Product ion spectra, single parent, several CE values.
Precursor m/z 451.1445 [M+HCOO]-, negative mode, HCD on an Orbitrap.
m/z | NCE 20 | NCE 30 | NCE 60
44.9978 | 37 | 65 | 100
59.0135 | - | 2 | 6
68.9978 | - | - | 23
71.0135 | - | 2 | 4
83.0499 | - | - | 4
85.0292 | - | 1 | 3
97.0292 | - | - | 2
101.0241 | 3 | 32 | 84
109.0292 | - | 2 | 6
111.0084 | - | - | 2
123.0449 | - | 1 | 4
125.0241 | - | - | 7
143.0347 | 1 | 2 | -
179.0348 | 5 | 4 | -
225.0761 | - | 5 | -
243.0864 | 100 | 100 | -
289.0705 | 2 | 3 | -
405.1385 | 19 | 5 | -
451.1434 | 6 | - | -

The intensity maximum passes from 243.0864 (C11H15O6-) at low energy to 44.9978 (CHO2-) at high energy.
FORMULA: C17H26O11
NP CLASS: Terpenoids > Monoterpenoids > Iridoids monoterpenoids
SMILES: COC(=O)C1=COC(OC2OC(CO)C(O)C(O)C2O)C2C1C(O)CC2(C)O
NAME: Shanzhiside methyl ester
REPORTED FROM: Barleria lupulina, Lamium amplexicaule and others
